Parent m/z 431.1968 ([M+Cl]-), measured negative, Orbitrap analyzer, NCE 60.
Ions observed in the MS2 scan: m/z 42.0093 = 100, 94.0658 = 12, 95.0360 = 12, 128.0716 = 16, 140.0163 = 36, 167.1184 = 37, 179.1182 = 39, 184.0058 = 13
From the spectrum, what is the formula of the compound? C21H28N6O2. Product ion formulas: 179.1182 C10H15N2O-; 167.1184 C9H15N2O-; 95.0360 C3H3N4-; 94.0658 C6H8N-. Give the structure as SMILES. O=C(NC1CCN(C(=O)CCc2ccccc2)CC1)C1CCc2nnnn2CC1. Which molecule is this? N-[1-(3-phenylpropanoyl)piperidin-4-yl]-5H,6H,7H,8H,9H-[1,2,3,4]tetrazolo[1,5-a]azepine-7-carboxamide.
